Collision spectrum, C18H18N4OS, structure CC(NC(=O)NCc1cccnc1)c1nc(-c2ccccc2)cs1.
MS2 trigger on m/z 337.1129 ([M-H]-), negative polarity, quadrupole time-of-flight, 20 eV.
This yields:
S (above 30% of base peak) | 160.0226 [C9H6NS-]; 337.1146 [C18H17N4OS-]; 188.0825
M (5-30%) | 133.0407 [C7H5N2O-]; 176.0831 [C9H10N3O-]; 105.0457 [C6H5N2-]
W (below 5%) | 294.1081; 303.1238; 203.0644 [C11H11N2S-]
CCS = 181.2
